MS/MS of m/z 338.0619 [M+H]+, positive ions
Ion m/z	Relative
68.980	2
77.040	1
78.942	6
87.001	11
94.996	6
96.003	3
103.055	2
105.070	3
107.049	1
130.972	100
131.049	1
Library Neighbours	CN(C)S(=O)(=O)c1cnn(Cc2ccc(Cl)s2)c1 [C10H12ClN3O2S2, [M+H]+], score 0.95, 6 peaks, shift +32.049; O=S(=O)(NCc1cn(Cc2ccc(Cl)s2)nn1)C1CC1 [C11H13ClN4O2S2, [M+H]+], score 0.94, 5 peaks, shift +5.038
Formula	C16H16ClNO3S
Fragments	130.972 C5H4ClS+; 94.996 C5H3S+
Rdbe	9
Smiles	CN(Cc1ccc(Cl)s1)C(=O)CCc1ccc(C(=O)O)cc1
Instrument	Bruker timsTOF Pro 2
Collision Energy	60 eV
Ccs	178.9
